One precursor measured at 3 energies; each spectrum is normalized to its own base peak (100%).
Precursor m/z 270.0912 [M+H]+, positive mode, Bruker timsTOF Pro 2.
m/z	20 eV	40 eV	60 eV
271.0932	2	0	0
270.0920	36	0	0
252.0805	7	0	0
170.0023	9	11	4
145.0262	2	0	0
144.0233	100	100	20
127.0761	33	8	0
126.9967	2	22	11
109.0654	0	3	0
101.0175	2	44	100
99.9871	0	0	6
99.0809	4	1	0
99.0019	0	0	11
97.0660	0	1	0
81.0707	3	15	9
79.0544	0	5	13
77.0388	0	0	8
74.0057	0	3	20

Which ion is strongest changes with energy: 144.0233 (C4H6N3OS+) at the low end, 101.0175 (C3H5N2S+) at the high end.
Interpreted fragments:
170.0023 C5H4N3O2S+; 144.0233 C4H6N3OS+; 127.0761 C7H11O2+; 126.9967 C4H3N2OS+; 101.0175 C3H5N2S+; 99.0019 C3H3N2S+; 81.0707 C6H9+; 79.0544 C6H7+
Molecular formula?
C11H15N3O3S
In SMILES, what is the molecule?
CC1CC(C(=O)Nc2ncc(C(N)=O)s2)CCO1
Compound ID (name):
2-(2-methyloxane-4-amido)-1,3-thiazole-5-carboxamide
